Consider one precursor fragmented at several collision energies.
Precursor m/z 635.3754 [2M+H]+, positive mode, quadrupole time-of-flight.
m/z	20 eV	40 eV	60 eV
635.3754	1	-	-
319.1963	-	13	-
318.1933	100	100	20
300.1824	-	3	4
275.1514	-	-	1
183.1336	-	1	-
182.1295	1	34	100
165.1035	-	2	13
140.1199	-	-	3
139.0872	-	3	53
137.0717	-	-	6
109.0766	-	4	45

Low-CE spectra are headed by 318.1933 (C16H24N5O2+); high-CE spectra are headed by 182.1295 (C9H16N3O+).
fragments: 318.1933 C16H24N5O2+, 182.1295 C9H16N3O+, 165.1035 C9H13N2O+, 139.0872 C7H11N2O+, 109.0766 C6H9N2+
formula: C16H23N5O2
smiles: Cc1nnc(C2CCCN(C(=O)Cc3c(C)n[nH]c3C)C2C)o1
